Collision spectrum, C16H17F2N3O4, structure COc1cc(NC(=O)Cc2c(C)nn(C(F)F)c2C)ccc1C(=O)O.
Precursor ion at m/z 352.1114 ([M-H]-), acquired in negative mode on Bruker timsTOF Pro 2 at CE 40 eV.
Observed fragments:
{"mz": 178.015, "int": 100.0} | {"mz": 134.025, "int": 93.4} | {"mz": 139.068, "int": 82.6} | {"mz": 122.061, "int": 79.7} |
{"mz": 107.038, "int": 73.0} | {"mz": 109.078, "int": 45.8} | {"mz": 119.062, "int": 40.9} | {"mz": 118.030, "int": 36.8} |
{"mz": 148.041, "int": 28.8} | {"mz": 166.051, "int": 27.7} | {"mz": 165.047, "int": 22.0} | {"mz": 352.111, "int": 14.7} |
{"mz": 151.028, "int": 10.8} | {"mz": 192.030, "int": 10.6} | {"mz": 78.035, "int": 9.4} | {"mz": 185.054, "int": 8.8} |
{"mz": 104.038, "int": 7.6} | {"mz": 332.107, "int": 5.8} | {"mz": 308.122, "int": 5.2} | {"mz": 150.024, "int": 5.0}
